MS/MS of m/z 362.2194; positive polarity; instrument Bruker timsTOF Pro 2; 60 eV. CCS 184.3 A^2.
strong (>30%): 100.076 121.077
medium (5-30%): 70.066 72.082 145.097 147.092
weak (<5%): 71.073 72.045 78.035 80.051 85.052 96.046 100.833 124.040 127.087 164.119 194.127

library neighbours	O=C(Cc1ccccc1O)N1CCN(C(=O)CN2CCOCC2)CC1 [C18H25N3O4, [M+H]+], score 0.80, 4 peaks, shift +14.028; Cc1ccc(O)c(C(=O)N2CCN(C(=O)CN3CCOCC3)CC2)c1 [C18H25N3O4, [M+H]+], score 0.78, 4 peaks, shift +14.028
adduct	[M+H]+
neutral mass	361.2114
candidate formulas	C15H28FN5O4 (-1.1 ppm), C18H27N5O3 (+2.0 ppm), C16H24FN9 (-4.8 ppm), C12H28N9O2P (+4.9 ppm); 25 CHNOPSFCl formulas within 10 ppm
formula	C18H27N5O3
diagnostic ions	100.076 = methylene-morpholinium
groups	amide, tertiary amine, pyridine, piperazine, morpholine
smiles	CN1CCOC(C(=O)NCCC(=O)N2CCN(c3ccccn3)CC2)C1
